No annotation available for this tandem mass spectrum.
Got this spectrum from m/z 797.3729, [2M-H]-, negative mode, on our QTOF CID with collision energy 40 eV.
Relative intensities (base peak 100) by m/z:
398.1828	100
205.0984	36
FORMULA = C20H25N5O4
SMILES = O=C(Nc1cnn(CC2CCCO2)c1)N1CCN(C(=O)c2ccc(O)cc2)CC1
